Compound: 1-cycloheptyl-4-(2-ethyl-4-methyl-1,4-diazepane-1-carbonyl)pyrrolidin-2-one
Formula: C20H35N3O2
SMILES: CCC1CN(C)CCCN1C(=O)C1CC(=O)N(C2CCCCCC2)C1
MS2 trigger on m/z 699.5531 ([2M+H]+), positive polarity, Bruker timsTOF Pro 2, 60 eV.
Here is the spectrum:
m/z & rel_int & Annotation \\
254.187 & 999 & C13H24N3O2+ \\
225.160 & 958 & C12H21N2O2+ \\
350.280 & 507 & C20H36N3O2+ \\
126.128 & 313 & C8H16N+ \\
183.114 & 175 & C9H15N2O2+ \\
143.155 & 55 & C8H19N2+ \\
140.071 & 46 & C7H10NO2+ \\
CCS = 271.2
